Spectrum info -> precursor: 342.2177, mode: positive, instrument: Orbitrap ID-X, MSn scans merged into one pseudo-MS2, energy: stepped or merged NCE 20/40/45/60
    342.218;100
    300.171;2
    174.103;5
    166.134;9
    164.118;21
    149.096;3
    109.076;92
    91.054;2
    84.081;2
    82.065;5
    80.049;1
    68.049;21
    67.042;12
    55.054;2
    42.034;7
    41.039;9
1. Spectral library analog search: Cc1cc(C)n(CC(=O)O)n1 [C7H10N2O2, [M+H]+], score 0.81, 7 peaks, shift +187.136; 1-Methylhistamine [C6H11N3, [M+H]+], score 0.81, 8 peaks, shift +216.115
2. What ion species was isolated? [M+H]+
3. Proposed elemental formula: C20H27N3O2
4. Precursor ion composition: C20H28N3O2+
5. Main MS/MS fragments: 166.134 C9H16N3+, 164.118 C9H14N3+, 109.076 C6H9N2+, 68.049 C4H6N+, 67.042 C4H5N+
6. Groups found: amide; benzene ring; piperidine; imidazole
7. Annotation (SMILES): CC(C)c1ccc(OCC(=O)N2CCC(c3cncn3C)CC2)cc1
